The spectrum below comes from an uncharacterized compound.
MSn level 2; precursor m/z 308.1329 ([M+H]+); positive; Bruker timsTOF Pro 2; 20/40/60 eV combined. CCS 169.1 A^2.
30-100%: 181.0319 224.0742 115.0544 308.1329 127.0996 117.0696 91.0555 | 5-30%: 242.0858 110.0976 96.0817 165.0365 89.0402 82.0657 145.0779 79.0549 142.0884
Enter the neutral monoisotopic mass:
307.1242
What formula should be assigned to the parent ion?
C16H22NO3S+
Assign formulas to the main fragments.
224.0742 C11H14NO2S+, 181.0319 C9H9O2S+, 115.0544 C9H7+
What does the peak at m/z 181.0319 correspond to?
C9H9O2S+
Give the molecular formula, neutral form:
C16H21NO3S
Which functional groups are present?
sulfonamide; benzene ring
Any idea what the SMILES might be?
C12(CC1)COCCN(S(=O)(=O)c1ccc(C3CC3)cc1)C2
